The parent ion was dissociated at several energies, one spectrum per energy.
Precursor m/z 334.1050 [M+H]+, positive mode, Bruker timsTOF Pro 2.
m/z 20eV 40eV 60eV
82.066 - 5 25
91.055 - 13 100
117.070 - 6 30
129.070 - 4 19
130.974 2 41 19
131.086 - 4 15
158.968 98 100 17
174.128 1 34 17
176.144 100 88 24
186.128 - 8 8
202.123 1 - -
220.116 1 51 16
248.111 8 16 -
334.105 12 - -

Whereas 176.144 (C12H18N+) is the most intense fragment under gentle conditions, 91.055 (C7H7+) prevails under harsh ones.
Composition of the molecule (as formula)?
C16H19N3OS2
Q: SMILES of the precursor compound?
O=C(CSc1nncs1)N1CCC(Cc2ccccc2)CC1
